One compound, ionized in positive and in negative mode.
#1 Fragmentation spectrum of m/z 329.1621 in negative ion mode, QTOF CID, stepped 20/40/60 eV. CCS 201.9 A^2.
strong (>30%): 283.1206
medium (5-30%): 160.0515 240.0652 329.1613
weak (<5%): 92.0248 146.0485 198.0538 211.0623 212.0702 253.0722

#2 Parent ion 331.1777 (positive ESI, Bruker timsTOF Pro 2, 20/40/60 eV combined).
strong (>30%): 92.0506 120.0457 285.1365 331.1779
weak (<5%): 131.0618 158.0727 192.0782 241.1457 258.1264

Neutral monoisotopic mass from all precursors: 330.1694 from 329.1621 as [M-H]-; 330.1704 from 331.1777 as [M+H]+.
formula: C17H22N4O3
fragments: from the [M-H]- precursor, 283.1206 C15H15N4O2-; 211.0623 C11H7N4O-; 160.0515 C8H6N3O-
name: ethyl 2-butyl-4-(5-methylpyridine-3-amido)-1H-imidazole-5-carboxylate
smiles: n1c(CCCC)[nH]c(C(=O)OCC)c1NC(=O)c1cncc(C)c1
